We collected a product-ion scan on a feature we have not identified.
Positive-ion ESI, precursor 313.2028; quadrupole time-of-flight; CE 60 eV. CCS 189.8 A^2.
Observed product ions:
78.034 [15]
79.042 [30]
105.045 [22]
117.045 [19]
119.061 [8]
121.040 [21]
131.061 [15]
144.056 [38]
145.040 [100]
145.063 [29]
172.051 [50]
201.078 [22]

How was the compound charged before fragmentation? [M+H]+
MolecularFormula: C18H24N4O
What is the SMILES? CC(C)(C)C1CCCN(C(=O)c2cnn(-c3cccnc3)c2)C1
